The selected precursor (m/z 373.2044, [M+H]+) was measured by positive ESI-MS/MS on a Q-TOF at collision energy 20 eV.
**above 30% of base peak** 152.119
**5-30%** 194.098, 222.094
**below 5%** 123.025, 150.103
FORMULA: C20H25FN4O2
SMILES: CC(C)C(NC(=O)c1ccccc1F)C(=O)N1CCC(c2ccn[nH]2)CC1
